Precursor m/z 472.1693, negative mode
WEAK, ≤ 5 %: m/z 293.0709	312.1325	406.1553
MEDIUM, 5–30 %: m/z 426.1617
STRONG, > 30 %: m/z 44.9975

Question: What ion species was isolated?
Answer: [M+HCOO]-
Question: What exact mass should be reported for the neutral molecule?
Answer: 427.1707
Question: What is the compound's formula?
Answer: C23H23F2N3O3
Question: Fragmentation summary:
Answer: 426.1617 C23H22F2N3O3-
Question: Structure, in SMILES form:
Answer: CC(=O)Nc1ccc2c(c1)CN(C(=O)c1c(F)cccc1F)C(C(=O)N1CCCC1)C2
Question: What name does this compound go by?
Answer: N-[2-(2,6-DIFLUOROBENZOYL)-3-(PYRROLIDINE-1-CARBONYL)-1,2,3,4-TETRAHYDROISOQUINOLIN-7-YL]ACETAMIDE
Question: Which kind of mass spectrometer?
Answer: Orbitrap ID-X
Question: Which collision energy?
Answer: 20% (normalized)
